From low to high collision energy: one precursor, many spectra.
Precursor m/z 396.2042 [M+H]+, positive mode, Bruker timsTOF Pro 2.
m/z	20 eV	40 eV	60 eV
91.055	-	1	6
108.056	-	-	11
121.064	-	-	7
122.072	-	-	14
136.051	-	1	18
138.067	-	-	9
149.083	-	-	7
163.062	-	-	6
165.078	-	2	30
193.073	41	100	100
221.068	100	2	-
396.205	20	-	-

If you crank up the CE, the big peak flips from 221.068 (C9H9N4O3+) to 193.073 (C8H9N4O2+).
Q: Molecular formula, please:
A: C21H25N5O3
Q: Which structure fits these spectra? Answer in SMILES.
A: Cn1cnc2c1c(=O)n(CC(=O)NCC1(c3ccccc3)CCCC1)c(=O)n2C
